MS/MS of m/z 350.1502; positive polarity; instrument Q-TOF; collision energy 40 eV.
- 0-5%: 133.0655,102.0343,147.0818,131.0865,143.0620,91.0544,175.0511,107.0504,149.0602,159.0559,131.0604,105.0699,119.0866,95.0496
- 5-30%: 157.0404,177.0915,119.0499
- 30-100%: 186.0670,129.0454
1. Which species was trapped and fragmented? [M+H]+
2. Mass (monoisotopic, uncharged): 349.1426
3. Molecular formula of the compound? C20H19N3O3
4. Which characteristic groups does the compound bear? amide; benzene ring; furan
5. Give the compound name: 1-[1-(furan-2-yl)-7-oxa-2-azaspiro[3.5]nonane-2-carbonyl]phthalazine
6. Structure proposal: O=C(c1nncc2ccccc12)N1CC2(CCOCC2)C1c1ccco1
